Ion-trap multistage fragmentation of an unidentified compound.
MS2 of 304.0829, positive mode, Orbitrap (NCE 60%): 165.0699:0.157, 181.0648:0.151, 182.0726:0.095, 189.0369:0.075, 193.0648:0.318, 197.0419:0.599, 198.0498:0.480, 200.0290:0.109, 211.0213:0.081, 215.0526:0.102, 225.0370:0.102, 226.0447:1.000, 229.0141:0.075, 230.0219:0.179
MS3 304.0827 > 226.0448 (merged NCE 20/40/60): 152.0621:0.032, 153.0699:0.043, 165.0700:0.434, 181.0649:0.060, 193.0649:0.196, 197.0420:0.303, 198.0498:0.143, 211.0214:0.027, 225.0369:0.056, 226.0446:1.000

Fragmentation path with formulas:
C16H18NOS2+ -(C2H8NS)-> C14H10OS+
1. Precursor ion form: [M+H]+
2. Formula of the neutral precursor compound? C16H17NOS2
3. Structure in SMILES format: Cc1sc(CN(C)C)c2c1C(=O)c1ccccc1CS2
